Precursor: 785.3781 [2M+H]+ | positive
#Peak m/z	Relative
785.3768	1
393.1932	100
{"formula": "C22H24N4O3", "precursor_ion": "C44H49N8O6+", "fragments": "393.1932 C22H25N4O3+", "instrument": "Bruker timsTOF Pro 2", "collision_energy": "20 eV", "ccs": "269.6"}
